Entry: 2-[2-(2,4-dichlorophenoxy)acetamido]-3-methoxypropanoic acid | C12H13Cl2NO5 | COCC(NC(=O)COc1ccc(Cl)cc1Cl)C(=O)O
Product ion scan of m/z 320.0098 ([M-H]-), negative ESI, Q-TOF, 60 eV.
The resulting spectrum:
Large, > 30 %	124.980 [C6H2ClO-]; 160.956 [C6H3Cl2O-]
Medium, 5–30 %	89.003 [C6HO-]; 116.049
Collision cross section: 171.8
